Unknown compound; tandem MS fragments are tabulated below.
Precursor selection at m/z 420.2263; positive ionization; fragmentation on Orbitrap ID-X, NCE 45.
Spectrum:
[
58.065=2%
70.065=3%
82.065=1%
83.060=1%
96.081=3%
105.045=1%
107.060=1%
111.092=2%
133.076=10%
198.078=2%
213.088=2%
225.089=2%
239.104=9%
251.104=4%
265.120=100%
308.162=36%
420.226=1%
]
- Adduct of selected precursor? [M+H]+
- State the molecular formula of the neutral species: C21H25N9O
- Substructures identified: tertiary amine, aniline nitrogen, pyridine
- Enter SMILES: CC(C)c1noc(CN2CCCN(c3ccc4nnc(-c5cccnc5)n4n3)CC2)n1
